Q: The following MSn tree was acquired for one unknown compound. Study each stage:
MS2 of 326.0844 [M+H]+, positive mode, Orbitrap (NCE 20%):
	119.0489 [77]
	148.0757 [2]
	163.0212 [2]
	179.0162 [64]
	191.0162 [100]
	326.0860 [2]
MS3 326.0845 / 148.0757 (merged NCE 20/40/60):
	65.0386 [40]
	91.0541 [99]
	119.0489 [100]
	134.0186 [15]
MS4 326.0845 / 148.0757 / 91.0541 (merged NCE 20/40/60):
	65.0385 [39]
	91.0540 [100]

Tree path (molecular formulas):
C18H16NO3S+, minus C9H6O2S gives C9H10NO+, minus C2H3NO gives C7H7+
Q: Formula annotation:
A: C18H15NO3S
Q: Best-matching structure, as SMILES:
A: Cc1ccccc1C(=O)NCc1ccc(C(=O)c2ccco2)s1
